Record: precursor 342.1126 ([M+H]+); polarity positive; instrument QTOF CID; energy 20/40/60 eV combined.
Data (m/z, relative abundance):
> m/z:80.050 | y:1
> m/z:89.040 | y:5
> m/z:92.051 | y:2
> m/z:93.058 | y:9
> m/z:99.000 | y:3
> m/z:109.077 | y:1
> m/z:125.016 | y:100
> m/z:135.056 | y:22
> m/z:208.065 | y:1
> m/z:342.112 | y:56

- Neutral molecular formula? C17H16ClN5O
- Annotated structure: c1ccc(CNC(=O)Nc2cnn(Cc3ccc(Cl)cc3)c2)cn1
